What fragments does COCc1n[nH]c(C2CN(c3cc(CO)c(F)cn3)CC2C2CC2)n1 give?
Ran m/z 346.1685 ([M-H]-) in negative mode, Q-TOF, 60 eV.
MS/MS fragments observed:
          mz    rel. int.          Ion
--------------------------------------
    111.0368           43     C5H4FN2-
    123.0356           46     C6H4FN2-
    146.0720           40      C8H8N3-
    162.1035           26     C9H12N3-
    213.0459           40
    230.1101          100
    282.1167           55   C15H13FN5-
    285.1401           32
Ion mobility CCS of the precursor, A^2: 182.8
